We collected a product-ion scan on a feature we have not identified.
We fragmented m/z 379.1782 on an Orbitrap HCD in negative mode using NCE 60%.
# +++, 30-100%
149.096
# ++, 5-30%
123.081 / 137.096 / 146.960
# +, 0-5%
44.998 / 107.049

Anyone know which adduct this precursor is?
[M+Cl]-
Neutral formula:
C20H28N2O3
Structure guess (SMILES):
Cc1ccc(C(C)C)c(OCC(=O)NN=C2CC(=O)CC(C)(C)C2)c1
Compound:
N'-[(1Z)-3,3-dimethyl-5-oxocyclohexylidene]-2-[5-methyl-2-(propan-2-yl)phenoxy]acetohydrazide
